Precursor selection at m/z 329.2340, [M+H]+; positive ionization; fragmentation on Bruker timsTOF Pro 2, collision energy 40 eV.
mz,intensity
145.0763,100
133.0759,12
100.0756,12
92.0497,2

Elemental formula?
C19H28N4O
Best-matching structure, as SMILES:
Cc1ccn2c(CN3CCCC(CN4CCOCC4)C3)cnc2c1
